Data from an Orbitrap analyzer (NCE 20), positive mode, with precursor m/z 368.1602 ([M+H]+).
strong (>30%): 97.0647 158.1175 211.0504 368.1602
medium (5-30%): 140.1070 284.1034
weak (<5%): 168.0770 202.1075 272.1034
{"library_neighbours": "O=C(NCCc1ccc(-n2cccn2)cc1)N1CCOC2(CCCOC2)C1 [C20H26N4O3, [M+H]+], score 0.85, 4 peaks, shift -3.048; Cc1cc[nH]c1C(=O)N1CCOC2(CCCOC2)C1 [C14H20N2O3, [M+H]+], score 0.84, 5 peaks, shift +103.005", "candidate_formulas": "C20H21N3O4 (-0.8 ppm), C8H21F4N9OS (+0.9 ppm), C13H18FN9O3 (+3.4 ppm), C9H24ClF2N7O4 (-4.7 ppm); 36 CHNOPSFCl formulas within 5 ppm", "formula": "C20H21N3O4", "rdbe": "12", "smiles": "O=C(c1cn[nH]c1-c1cc2ccccc2o1)N1CCOC2(CCCOC2)C1"}
